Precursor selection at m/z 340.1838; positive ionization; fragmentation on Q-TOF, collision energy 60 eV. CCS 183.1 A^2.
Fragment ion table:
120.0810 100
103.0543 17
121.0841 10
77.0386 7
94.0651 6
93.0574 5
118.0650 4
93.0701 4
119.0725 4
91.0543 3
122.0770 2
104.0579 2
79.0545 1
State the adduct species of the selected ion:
[M+H]+
Which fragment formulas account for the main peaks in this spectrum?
120.0810 C8H10N+, 119.0725 C8H9N+, 118.0650 C8H8N+, 103.0543 C8H7+, 94.0651 C6H8N+, 93.0574 C6H7N+, 77.0386 C6H5+
Deduce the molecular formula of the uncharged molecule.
C17H23F2N3O2
Calculate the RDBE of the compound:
7
Please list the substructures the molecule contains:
amide; urea; benzene ring
Please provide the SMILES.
CCC(=O)Nc1ccc(C(C)NC(=O)N(CC(F)F)C2CC2)cc1
